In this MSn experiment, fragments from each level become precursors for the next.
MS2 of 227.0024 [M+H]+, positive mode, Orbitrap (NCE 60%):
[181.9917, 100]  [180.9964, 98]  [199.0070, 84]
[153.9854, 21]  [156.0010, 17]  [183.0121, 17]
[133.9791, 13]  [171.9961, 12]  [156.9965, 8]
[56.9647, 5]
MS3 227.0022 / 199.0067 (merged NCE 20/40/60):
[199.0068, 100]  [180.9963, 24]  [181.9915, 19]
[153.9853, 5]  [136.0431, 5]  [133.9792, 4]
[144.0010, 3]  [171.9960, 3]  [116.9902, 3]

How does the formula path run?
C9H5ClFN2O2+, minus CO gives C8H5ClFN2O+
formula	C9H4ClFN2O2
smiles	c1(C(=O)O)ncc2cc(Cl)c(F)cc2n1
